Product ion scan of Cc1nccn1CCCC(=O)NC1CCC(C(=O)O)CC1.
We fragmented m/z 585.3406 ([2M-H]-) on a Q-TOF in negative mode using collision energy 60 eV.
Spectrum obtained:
• 81.0462 → 20
• 142.0867 → 58
• 149.0720 → 13
• 292.1670 → 100
CCS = 252.3
